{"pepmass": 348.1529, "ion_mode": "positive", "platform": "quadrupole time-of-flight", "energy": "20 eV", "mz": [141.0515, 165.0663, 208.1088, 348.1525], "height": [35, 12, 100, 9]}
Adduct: [M+H]+
Formula: C18H19F2N3O2
Fragments: 208.1088 C10H14N3O2+; 165.0663 C8H9N2O2+; 141.0515 C8H7F2+
Smiles: Fc1cc(F)ccc1C(C)N1CCN(C(=O)c2cccc(=O)[nH]2)CC1
Name: 6-{4-[1-(2,4-difluorophenyl)ethyl]piperazine-1-carbonyl}-1,2-dihydropyridin-2-one
